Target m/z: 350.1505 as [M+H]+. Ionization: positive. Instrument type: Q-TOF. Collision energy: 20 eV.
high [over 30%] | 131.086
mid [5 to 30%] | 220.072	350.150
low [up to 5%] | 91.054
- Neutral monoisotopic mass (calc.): 349.1426
- Write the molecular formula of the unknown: C20H19N3O3
- Determine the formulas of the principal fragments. 220.072 C10H10N3O3+; 131.086 C10H11+; 91.054 C7H7+
- Structure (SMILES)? O=C(COc1cccc(-c2nnco2)c1)NC(c1ccccc1)C1CC1
